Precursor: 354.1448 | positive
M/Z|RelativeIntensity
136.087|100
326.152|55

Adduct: [M+H-NH3]+
Neutral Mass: 370.1641
Candidate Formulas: C19H22N4O4 (-0.1 ppm), C19H22F4N2O (-7.4 ppm), C14H20F2N8O2 (-9.9 ppm), C17H32Cl2O4 (-10.0 ppm); 78 CHNOPSFCl formulas within 10 ppm
Formula: C19H22N4O4
Smiles: Cn1ncc2c1CCN(C(=O)CCc1ccc3c(c1)OCCO3)C2C(N)=O
Instrument: Bruker timsTOF Pro 2
Collision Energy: 20 eV
Ccs: 175.8
